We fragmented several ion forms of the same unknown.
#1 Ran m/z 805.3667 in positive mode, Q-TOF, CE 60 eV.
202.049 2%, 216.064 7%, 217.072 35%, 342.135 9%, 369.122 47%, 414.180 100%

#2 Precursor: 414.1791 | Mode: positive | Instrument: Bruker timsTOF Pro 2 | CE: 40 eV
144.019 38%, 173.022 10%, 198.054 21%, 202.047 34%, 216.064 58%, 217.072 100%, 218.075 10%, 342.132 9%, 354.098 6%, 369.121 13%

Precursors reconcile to 391.1887 from 805.3667 as [2M+Na]+, 391.1899 from 414.1791 as [M+Na]+.
formula	C23H25N3O3
fragments	from the [M+Na]+ precursor, 369.121 C21H18N2NaO3+; 217.072 C13H10N2Na+; 216.064 C10H11NNaO3+; 202.047 C9H9NNaO3+; 198.054 C10H9NNaO2+
smiles	c12c(COc3c(OC)cccc3C(=O)N(C)C)nn(-c3ccccc3)c1CCC2
